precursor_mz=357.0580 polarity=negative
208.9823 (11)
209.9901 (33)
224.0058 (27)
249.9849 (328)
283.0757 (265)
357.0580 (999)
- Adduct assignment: [M-H]-
- Empirical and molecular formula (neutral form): C17H15ClN4OS
- Fragmentation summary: 249.9849 C10H5ClN3OS-; 209.9901 C8H5ClN3S-
- Translate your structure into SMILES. Cc1ccccc1NC(=O)CSc1n[nH]c(-c2ccc(Cl)cc2)n1
- Identify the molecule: 2-{[3-(4-chlorophenyl)-1H-1,2,4-triazol-5-yl]sulfanyl}-N-(2-methylphenyl)acetamide
- Instrument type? Orbitrap ID-X
- CE: NCE 20%
